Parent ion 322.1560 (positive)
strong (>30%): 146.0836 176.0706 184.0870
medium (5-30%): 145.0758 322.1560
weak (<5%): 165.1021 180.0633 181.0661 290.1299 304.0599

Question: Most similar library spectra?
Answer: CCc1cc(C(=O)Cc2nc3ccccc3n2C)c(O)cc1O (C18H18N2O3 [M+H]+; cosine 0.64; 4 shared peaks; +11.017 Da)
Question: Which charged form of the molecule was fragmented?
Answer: [M+H]+
Question: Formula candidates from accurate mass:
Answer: C19H19N3O2 (+3.1 ppm), C11H23F4N3OS (-3.3 ppm), C9H17F2N9O2 (+4.3 ppm); 18 CHNOPSFCl formulas within 5 ppm
Question: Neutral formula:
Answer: C19H19N3O2
Question: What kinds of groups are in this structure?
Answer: methoxy, nitrile, benzene ring
Question: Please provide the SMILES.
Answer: COc1ccc(C(C#N)N2CCC(c3ccccc3)=N2)cc1OC
Question: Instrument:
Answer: Orbitrap ID-X
Question: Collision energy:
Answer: 15% (normalized)
